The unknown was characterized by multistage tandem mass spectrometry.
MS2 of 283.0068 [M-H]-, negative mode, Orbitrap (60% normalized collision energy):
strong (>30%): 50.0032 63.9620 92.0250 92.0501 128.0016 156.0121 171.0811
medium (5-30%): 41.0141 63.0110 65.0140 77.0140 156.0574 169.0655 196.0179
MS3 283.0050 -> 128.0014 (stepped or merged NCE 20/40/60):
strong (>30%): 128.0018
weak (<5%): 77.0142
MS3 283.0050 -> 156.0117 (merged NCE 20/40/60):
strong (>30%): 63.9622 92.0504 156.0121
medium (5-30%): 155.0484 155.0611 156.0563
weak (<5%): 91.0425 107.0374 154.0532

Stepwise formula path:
C10H8ClN4O2S- -(C6H5NO2S)-> C4H3ClN3-
C10H8ClN4O2S- -(C4H2ClN3)-> C6H6NO2S-
Formula	C10H9ClN4O2S
Class	Benzenesulfonamides
Smiles	Nc1ccc(S(=O)(=O)Nc2ccc(Cl)nn2)cc1
Name	Sulfachloropyridazine
